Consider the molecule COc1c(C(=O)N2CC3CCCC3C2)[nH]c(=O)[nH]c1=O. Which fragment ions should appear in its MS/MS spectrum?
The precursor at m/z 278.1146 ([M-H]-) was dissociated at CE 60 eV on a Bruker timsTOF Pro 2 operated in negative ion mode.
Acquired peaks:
30-100% at m/z 126.0069, 98.0121.
5-30% at m/z 152.9922, 192.0895, 221.0972.
0-5% at m/z 219.0800.
Ion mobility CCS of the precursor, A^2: 166.9
